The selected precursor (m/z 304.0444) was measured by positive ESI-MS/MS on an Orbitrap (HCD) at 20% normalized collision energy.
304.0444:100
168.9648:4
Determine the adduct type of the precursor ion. [M+H]+. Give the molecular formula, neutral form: C14H14BrN3. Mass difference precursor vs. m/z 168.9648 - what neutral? C7H9N3. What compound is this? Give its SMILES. Brc1ccc(CNc2cc(C3CC3)ncn2)cc1.
